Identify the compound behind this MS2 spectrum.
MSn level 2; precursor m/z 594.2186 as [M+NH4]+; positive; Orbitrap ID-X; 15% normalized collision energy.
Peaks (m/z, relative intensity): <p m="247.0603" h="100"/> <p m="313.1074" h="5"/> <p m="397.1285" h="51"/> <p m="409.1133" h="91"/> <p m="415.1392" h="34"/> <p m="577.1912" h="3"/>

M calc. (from [M+NH4]+): 594.2186 - 18.0338 = 576.1848 Da
Searched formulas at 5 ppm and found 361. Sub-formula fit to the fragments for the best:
C24H29ClN8O7 0.0 ppm, 100%
C30H26F6N2O3 0.0 ppm, 100%
C36H27F3N2S +0.1 ppm, 100%
C23H29N8O8P +0.3 ppm, 100%
C28H32O13 +0.8 ppm, 100%
Fragment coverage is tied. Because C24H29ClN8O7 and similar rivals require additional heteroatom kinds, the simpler C28H32O13 is chosen (+0.8 ppm; RDBE 13).
Consistent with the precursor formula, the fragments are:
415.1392 C22H23O8+, loss of C6H13NO5
409.1133 C19H21O10+, loss of C9H15NO3
397.1285 C22H21O7+, loss of C6H15NO6
313.1074 C18H17O5+, loss of C10H19NO8
247.0603 C13H11O5+, loss of C15H25NO8
Putative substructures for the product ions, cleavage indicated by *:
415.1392 *Oc1c2c(cc3c1OCO3)C(c1cc(OC)c(OC)c(OC)c1)C1C(=O)OCC1C2
409.1133 *C1c2cc3c(c(OC4OC(CO)C(O)C(O)C4O)c2CC2COC(=O)C21)OCO3
397.1285 *c1c2c(cc3c1OCO3)C(c1cc(OC)c(OC)c(OC)c1)C1C(=O)OCC1C2
247.0603 *Oc1c2c(cc3c1OCO3)C(*)C1C(=O)OCC1C2
The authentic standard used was (-)-beta-Peltatin-5-o-beta-D-glucopyranoside, C28H32O13, SMILES COc1cc(C2c3cc4c(c(OC5OC(CO)C(O)C(O)C5O)c3CC3COC(=O)C32)OCO4)cc(OC)c1OC.
What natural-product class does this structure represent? Shikimates and Phenylpropanoids > Lignans
Typical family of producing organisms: Berberidaceae
